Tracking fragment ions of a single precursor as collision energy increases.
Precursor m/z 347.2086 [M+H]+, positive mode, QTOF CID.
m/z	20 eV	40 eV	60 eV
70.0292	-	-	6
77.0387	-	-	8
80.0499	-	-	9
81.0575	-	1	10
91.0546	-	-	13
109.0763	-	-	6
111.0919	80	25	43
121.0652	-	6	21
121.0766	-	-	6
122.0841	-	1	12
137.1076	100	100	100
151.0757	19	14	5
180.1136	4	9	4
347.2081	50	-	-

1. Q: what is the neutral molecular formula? C18H26N4O3
2. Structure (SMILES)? COc1ccc(CNC(=O)NC(C)c2c(C)nn(C)c2C)c(OC)c1
